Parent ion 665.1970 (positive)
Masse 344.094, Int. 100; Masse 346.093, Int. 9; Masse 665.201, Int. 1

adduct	[2M+Na]+
neutral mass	321.1035
formula	C16H19NO4S
instrument	Bruker timsTOF Pro 2
collision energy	20/40/60 eV combined
ccs	251.4
